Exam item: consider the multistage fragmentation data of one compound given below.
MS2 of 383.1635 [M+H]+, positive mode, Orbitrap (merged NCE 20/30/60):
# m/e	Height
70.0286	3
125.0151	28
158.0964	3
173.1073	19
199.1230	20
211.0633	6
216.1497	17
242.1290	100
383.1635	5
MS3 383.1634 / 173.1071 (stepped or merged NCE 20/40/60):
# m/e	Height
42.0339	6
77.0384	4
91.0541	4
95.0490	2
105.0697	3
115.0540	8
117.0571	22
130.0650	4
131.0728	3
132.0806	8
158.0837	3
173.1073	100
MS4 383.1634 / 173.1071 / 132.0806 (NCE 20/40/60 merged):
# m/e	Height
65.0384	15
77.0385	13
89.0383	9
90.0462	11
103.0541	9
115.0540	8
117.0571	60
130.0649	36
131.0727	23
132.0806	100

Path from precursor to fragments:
C21H24ClN4O+, minus C10H11ClN2O gives C11H13N2+, minus C2H3N gives C9H10N+
Q: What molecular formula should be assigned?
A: C21H23ClN4O
Q: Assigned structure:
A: N(Cc1ccc(Cl)cc1)C(=O)NCCn1nc(C)c(-c2ccccc2)c1C
